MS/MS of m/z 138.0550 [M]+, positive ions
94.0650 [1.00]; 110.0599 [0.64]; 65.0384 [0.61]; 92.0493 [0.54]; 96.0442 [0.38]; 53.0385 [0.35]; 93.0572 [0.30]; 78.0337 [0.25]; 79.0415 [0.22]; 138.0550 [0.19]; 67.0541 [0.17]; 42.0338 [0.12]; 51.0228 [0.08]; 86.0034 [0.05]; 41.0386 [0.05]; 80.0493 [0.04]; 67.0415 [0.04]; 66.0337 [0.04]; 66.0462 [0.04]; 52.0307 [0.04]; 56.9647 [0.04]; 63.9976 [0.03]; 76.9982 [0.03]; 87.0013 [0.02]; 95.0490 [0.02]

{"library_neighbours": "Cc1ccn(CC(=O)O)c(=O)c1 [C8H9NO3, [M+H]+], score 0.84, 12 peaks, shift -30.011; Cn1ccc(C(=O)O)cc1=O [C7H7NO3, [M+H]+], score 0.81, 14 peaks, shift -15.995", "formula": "C7H8NO2+", "fragments": "110.0599 C6H8NO+, 96.0442 C5H6NO+, 94.0650 C6H8N+, 93.0572 C6H7N+, 92.0493 C6H6N+, 80.0493 C5H6N+, 79.0415 C5H5N+, 78.0337 C5H4N+", "class": "Organoheterocyclic compounds > Pyridines and derivatives > Pyridinecarboxylic acids and derivatives", "np_class": "Alkaloids / Nicotinic acid alkaloids", "name": "Trigonelline", "smiles": "C[n+]1cccc(C(=O)O)c1", "reported_from": "Coffea arabica, Schumanniophyton magnificum, Pisum sativum, Trigonella foenum-graecum and 33 more", "instrument": "Orbitrap ID-X", "collision_energy": "NCE 60%"}
